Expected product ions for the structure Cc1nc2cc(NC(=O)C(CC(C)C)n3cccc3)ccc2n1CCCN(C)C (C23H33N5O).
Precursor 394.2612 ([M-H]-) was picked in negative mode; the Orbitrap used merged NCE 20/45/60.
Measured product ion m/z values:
66.0342: 999 <C4H4N-> | 145.0633: 337 <C8H7N3-> | 172.0503: 776 <C9H6N3O-> | 394.2616: 175
